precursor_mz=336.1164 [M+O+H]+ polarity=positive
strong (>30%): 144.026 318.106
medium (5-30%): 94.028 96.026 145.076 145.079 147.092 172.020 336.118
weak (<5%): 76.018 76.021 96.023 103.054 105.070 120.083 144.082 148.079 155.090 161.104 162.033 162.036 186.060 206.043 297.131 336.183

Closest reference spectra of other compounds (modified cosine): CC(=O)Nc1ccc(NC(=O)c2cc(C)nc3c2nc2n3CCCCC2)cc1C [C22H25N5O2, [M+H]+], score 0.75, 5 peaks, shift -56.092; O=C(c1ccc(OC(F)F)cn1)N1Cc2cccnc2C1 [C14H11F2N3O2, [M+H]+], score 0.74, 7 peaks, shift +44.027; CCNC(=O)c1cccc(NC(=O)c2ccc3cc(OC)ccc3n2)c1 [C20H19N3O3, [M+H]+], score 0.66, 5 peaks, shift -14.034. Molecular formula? C16H15F2N3O2. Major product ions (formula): 318.106 C16H14F2N3O2+; 172.020 C7H4F2NO2+; 144.026 C6H4F2NO+. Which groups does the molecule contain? amide; pyridine; pyrrolidine. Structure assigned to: 5-(difluoromethoxy)-2-[3-(pyridin-2-yl)pyrrolidine-1-carbonyl]pyridine. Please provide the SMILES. O=C(c1ccc(OC(F)F)cn1)N1CCC(c2ccccn2)C1. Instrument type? Bruker timsTOF Pro 2. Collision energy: 20/40/60 eV combined. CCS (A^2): 174.1.
